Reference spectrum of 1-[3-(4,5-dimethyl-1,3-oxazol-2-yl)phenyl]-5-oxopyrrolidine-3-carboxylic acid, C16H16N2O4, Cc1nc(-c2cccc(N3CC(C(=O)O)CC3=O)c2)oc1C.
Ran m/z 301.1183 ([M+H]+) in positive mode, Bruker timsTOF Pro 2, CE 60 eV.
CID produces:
77.0387; 25.5
103.0544; 23.8
104.0497; 84.3
115.0540; 26.9
117.0577; 67.0
118.0290; 37.0
130.0658; 70.7
131.0608; 100.0
131.0733; 23.9
132.0452; 42.1
132.0811; 32.0
157.0771; 20.4
158.0606; 46.2
173.0845; 37.0
201.1019; 58.0
204.0652; 22.1
